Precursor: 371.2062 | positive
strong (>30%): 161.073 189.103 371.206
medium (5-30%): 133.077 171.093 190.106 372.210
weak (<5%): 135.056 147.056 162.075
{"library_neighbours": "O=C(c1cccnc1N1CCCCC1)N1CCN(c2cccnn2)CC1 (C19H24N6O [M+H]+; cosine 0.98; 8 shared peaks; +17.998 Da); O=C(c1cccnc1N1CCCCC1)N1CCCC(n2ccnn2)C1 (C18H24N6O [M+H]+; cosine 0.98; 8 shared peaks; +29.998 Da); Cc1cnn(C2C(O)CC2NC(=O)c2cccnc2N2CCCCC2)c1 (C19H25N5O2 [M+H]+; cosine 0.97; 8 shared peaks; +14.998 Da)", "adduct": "[M+H]+", "candidate_formulas": "C13H23FN10O2 (-0.1 ppm), C18H25F3N4O (+2.4 ppm), C18H33F3S2 (+3.6 ppm), C17H29F3O5 (+6.0 ppm); 55 CHNOPSFCl formulas within 10 ppm", "formula": "C18H25F3N4O", "smiles": "CC1CN(C(=O)c2cccnc2N2CCCCC2)CCN1CC(F)(F)F", "instrument": "Bruker timsTOF Pro 2", "collision_energy": "stepped 20/40/60 eV", "ccs": "185.8"}
